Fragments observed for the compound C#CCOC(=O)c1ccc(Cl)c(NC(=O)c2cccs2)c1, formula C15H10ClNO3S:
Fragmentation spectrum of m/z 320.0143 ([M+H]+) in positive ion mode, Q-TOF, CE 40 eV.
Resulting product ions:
idx & mass/charge & norm. int. & Ion \\
1 & 79.054 & 3 &  \\
2 & 82.995 & 4 & C4H3S+ \\
3 & 91.018 & 7 &  \\
4 & 99.000 & 5 &  \\
5 & 110.991 & 100 & C5H3OS+ \\
6 & 149.006 & 3 &  \\
7 & 170.001 & 14 & C7H5ClNO2+ \\
8 & 172.023 & 8 & C10H6NS+ \\
9 & 200.017 & 46 & C11H6NOS+ \\
10 & 228.012 & 33 & C12H6NO2S+ \\
11 & 246.021 & 8 & C12H8NO3S+ \\
12 & 263.989 & 8 & C12H7ClNO2S+ \\
Ion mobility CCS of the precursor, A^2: 173.9
